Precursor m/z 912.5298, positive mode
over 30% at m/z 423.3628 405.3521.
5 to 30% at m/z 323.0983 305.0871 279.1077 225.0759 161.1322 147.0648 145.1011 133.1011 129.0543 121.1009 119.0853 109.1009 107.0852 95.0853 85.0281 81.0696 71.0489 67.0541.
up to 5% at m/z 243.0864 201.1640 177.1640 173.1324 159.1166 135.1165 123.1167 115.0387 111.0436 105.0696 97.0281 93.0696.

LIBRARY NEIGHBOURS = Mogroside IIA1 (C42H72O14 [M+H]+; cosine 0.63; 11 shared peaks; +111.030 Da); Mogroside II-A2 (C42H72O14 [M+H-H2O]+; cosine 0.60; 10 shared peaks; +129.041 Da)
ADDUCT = [M+NH4]+
FORMULA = C47H74O16
CLASS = Prenol lipids / Terpene glycosides
GROUPS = carboxylic acid, alcohol, glycoside
SMILES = CC1OC(OC2C(O)C(C(=O)O)OC(OC3CCC4(C)C(CCC5(C)C4C=CC4=C6CC(C)(C)CC(O)C6(C)CCC45C)C3(C)C)C2OC2OCC(O)C(O)C2O)C(O)C(O)C1O
NAME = challenge-149
INSTRUMENT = Orbitrap ID-X
COLLISION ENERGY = stepped or merged NCE 15/20/60
